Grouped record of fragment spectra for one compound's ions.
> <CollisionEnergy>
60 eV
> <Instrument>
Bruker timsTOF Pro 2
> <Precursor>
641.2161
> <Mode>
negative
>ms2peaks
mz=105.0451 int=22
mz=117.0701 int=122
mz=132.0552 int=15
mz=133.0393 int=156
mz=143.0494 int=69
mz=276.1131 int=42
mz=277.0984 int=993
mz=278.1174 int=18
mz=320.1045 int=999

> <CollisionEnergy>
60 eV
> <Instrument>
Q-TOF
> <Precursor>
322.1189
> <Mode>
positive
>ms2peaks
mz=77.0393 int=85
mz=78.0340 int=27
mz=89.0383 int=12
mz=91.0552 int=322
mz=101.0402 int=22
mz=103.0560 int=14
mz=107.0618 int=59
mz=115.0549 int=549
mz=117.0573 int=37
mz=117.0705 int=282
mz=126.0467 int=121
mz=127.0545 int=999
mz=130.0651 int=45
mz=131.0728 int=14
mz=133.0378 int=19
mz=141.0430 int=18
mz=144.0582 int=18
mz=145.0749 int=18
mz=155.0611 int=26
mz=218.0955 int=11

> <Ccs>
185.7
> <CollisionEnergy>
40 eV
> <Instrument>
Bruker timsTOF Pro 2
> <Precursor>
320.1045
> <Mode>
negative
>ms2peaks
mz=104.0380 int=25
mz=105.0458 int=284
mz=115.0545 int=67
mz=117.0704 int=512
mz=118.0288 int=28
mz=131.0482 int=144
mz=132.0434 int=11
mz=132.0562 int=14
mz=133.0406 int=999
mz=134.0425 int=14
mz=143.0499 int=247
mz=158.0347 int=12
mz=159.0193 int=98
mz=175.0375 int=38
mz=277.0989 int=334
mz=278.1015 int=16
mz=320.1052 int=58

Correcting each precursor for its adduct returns 321.1117 from 641.2161 as [2M-H]-, 321.1116 from 322.1189 as [M+H]+, 321.1118 from 320.1045 as [M-H]-.
{"formula": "C18H15N3O3", "fragments": "from the [M-H]- precursor, 159.0193 C8H3N2O2-; 143.0499 C10H7O-; 133.0406 C7H5N2O-; 117.0704 C9H9-; 115.0545 C9H7-", "smiles": "O=C(Nc1ccc(-c2noc(=O)[nH]2)cc1)C1CC1c1ccccc1"}
